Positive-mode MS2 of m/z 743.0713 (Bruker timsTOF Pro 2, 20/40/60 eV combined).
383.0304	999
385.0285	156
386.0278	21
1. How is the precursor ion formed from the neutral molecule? [2M+Na]+
2. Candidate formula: C17H13FN2O2S2
